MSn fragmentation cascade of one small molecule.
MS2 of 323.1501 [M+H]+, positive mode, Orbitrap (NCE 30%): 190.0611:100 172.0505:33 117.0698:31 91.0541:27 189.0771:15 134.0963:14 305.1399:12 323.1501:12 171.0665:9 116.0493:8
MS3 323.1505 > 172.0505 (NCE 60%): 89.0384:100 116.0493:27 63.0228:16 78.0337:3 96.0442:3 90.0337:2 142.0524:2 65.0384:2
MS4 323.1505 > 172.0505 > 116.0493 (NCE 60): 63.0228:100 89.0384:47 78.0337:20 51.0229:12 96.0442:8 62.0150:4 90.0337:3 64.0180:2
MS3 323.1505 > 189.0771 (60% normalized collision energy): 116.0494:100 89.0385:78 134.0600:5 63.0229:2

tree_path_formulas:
C18H19N4O2+ -(C9H13NO)-> C9H6N3O+ -(CN2O)-> C8H6N+
C18H19N4O2+ -(C9H10O)-> C9H9N4O+
- Which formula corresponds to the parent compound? C18H18N4O2
- Structure, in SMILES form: O=C(NC(CO)Cc1ccccc1)c1cc(-c2ccccn2)n[nH]1
